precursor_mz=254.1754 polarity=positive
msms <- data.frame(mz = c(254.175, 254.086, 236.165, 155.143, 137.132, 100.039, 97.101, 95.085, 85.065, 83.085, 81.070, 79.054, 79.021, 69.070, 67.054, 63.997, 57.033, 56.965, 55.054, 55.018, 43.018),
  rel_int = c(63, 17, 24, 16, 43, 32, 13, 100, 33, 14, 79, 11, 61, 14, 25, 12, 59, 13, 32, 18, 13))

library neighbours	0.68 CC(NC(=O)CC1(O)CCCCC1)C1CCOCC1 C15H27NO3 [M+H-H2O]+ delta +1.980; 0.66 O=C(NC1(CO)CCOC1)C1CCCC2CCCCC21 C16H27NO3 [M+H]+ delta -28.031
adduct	[M+H-H2O]+
formula	C14H25NO4
precursor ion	C14H24NO3+
fragments	137.132 C10H17+; 95.085 C7H11+; 85.065 C5H9O+; 81.070 C6H9+; 57.033 C3H5O+
rdbe	3
groups	carboxylic acid; amide; ketone
smiles	CCCCCCCC(=O)C(C)NC(=O)CCC(=O)O
instrument	Orbitrap ID-X
collision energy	merged NCE 20/30/60
